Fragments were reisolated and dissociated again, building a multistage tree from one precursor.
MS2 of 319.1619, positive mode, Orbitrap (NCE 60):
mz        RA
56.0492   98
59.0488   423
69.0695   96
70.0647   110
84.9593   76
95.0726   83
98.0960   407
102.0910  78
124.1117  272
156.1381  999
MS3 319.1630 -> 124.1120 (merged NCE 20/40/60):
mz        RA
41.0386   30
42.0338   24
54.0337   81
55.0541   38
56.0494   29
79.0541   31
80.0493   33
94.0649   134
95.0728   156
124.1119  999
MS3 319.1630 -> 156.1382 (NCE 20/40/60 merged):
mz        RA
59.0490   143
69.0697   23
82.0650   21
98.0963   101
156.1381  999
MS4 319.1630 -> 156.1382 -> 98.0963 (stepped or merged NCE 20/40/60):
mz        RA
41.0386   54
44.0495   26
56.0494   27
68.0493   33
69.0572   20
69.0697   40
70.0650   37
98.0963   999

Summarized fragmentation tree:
C15H22F3N2O2+ -(C7H8F3NO2)-> C8H14N+
C15H22F3N2O2+ -(C6H4F3NO)-> C9H18NO+ -(C3H6O)-> C6H12N+
Question: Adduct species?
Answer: [M+H]+
Question: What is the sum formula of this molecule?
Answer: C15H21F3N2O2
Question: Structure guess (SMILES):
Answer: COCCN1CCC(COc2cccc(C(F)(F)F)n2)CC1
